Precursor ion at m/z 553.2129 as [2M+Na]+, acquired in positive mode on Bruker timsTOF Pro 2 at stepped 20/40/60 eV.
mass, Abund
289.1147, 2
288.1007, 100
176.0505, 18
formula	C14H16FNO3
fragments	288.1007 C14H16FNNaO3+, 176.0505 C10H7FNO+
smiles	Cc1cc(C(=O)NC(C)(C(=O)O)C2CC2)ccc1F
